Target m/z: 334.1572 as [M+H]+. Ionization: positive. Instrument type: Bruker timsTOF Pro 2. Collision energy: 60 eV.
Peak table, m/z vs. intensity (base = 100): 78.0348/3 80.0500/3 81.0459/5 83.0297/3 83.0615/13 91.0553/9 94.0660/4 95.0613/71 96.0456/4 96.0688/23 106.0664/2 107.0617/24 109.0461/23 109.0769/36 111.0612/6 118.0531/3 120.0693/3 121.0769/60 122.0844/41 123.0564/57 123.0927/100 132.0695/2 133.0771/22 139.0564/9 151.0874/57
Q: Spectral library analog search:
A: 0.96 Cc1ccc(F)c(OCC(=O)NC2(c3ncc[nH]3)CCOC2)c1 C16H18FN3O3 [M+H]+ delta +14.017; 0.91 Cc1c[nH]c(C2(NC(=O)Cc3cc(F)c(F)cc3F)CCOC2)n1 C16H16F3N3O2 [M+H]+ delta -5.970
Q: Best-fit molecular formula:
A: C17H20FN3O3
Q: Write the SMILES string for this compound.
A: Cc1ccc(F)c(OCC(=O)NC2(c3nc(C)c[nH]3)CCOC2)c1
